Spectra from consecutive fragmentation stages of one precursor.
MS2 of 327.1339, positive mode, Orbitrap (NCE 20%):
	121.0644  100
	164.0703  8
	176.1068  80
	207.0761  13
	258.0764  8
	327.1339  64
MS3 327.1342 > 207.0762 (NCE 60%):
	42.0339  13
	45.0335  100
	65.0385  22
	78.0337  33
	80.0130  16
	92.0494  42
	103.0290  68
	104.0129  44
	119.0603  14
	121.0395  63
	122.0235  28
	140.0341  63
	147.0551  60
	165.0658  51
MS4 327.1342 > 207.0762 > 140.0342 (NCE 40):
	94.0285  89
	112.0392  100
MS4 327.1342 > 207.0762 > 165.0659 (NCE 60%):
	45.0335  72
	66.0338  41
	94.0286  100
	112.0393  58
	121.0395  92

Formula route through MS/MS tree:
C18H19N2O4+ -(C8H8O)-> C10H11N2O3+ -(C2H2O)-> C8H9N2O2+
ADDUCT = [M+H]+
FORMULA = C18H18N2O4
SMILES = COc1ccccc1CN(C(=O)c1cncc(C(=O)O)c1)C1CC1
